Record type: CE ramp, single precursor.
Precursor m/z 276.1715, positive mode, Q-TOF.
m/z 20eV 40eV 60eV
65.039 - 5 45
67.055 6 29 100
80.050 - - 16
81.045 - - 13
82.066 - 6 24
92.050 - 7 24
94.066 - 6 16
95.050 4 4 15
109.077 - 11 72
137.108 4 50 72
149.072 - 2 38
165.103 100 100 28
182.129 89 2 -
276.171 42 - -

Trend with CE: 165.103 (C9H13N2O+) dominant early, 67.055 (C5H7+) dominant late.
Question: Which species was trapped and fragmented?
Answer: [M+H]+
Question: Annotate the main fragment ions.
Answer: 182.129 C9H16N3O+, 165.103 C9H13N2O+, 149.072 C8H9N2O+, 137.108 C8H13N2+, 109.077 C6H9N2+, 95.050 C6H7O+, 94.066 C6H8N+, 92.050 C6H6N+
Question: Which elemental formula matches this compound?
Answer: C15H21N3O2
Question: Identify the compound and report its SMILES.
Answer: CCc1n[nH]c(=O)c(CNC(=O)C2CC=CC2)c1CC
